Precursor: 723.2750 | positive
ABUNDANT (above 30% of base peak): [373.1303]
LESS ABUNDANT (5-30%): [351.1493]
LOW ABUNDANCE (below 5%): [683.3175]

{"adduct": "[2M+Na]+", "neutral_mass": "350.1413", "formula": "C16H22N4O3S", "fragments": "373.1303 C16H22N4NaO3S+", "instrument": "Bruker timsTOF Pro 2", "collision_energy": "40 eV", "ccs": "252.6"}
